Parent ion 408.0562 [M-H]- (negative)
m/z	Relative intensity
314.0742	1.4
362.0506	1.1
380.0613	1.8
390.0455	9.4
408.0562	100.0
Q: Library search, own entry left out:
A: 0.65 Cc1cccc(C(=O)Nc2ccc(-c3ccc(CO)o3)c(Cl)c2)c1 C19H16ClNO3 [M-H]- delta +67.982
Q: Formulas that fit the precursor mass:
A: C13H15Cl2F2N7O2 (+0.6 ppm), C19H9F6N3O (-3.7 ppm), C14H15F3N3O6P (-3.9 ppm), C10H21ClN3O10P (-4.5 ppm); 111 CHNOPSFCl formulas within 5 ppm
Q: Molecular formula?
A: C14H15F3N3O6P
Q: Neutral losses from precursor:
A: H2O (water) to 390.0455
Q: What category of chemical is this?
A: Organoheterocyclic compounds > Diazanaphthalenes > Benzodiazines
Q: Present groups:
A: aniline nitrogen; benzene ring; morpholine; trifluoromethyl
Q: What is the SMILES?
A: O=c1[nH]c2cc(C(F)(F)F)c(N3CCOCC3)cc2n(CP(=O)(O)O)c1=O
Q: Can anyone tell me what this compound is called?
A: Fanapanel
Q: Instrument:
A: Orbitrap ID-X
Q: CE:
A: NCE 20
